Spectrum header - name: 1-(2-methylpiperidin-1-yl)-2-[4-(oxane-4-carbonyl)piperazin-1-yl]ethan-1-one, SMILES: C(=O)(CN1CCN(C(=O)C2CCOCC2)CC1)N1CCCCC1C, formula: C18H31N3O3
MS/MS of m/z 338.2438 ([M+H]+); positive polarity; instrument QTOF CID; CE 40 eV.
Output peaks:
{211.144, 100};{99.092, 78};
{101.108, 25};{85.066, 16};
{156.103, 9};{83.050, 7};
{168.102, 5};{226.192, 4};
{182.118, 4};{113.060, 3};
{67.055, 3};{70.066, 2}
Collision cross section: 194.6
